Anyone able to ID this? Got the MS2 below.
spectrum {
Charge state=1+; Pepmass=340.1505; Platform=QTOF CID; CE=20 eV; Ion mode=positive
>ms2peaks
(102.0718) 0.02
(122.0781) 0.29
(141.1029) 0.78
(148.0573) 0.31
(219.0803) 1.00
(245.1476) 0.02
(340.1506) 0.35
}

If [M+H]+ is correct, the neutral compound is 340.1505 - 1.0073 = 339.1432 Da.
Mass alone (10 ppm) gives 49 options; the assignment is C13H23F2N3O3S, error +1.2 ppm, RDBE 3.
What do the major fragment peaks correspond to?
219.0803 C8H15N2O3S+, loss of C5H9F2N
148.0573 C6H8F2NO+, loss of C7H16N2O2S
141.1029 C7H13N2O+, loss of C6H11F2NO2S
122.0781 C5H10F2N+, loss of C8H14N2O3S
Pieces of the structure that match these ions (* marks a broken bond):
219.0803 *C(=O)N1CCCCC1CNS(C)(=O)=O
148.0573 *C(=O)N1CCC(F)(F)CC1
141.1029 *NCC1CCCCN1C(*)=O
122.0781 *N1CCC(F)(F)CC1
Hence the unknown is CS(=O)(=O)NCC1CCCCN1C(=O)N1CCC(F)(F)CC1, corresponding to C13H23F2N3O3S.
